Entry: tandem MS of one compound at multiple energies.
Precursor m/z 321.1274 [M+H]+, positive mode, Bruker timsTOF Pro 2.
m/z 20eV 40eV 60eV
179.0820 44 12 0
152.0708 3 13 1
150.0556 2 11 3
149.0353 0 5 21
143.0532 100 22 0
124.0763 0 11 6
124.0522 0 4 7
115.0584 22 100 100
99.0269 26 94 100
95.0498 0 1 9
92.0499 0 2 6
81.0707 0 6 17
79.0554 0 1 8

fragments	179.0820 C9H11N2O2+, 115.0584 C6H11S+, 99.0269 C5H7S+, 81.0707 C6H9+
formula	C16H20N2O3S
smiles	COc1ccc(-c2noc(CC3CCSCC3)n2)c(OC)c1
name	3-(2,4-dimethoxyphenyl)-5-[(thian-4-yl)methyl]-1,2,4-oxadiazole
